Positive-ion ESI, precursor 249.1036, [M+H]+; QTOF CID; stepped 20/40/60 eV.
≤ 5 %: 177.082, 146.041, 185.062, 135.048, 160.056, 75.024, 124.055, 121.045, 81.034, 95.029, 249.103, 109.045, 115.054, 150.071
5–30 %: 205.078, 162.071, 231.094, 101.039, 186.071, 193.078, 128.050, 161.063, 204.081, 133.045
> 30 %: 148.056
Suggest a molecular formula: C13H13FN2O2
Inferred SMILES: NC(=O)CN(Cc1ccco1)c1cccc(F)c1
